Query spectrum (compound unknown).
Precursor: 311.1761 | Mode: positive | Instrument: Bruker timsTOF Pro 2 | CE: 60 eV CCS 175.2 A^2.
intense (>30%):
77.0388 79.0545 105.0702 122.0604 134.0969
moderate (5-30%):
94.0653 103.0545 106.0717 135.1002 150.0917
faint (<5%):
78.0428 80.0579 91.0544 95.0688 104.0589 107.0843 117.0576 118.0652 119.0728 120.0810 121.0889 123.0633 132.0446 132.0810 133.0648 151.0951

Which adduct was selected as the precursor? [M+H]+. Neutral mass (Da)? 310.1681. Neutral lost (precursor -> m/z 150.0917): C10H11NO. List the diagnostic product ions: 91.0544 = benzyl/tropylium; 77.0388 = phenyl. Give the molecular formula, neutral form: C19H22N2O2. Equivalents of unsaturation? 10. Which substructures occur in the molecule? amide, phenol, aniline nitrogen, benzene ring. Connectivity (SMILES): Cc1cccc(C)c1NCC(=O)N1CCCc2cccc(O)c21.
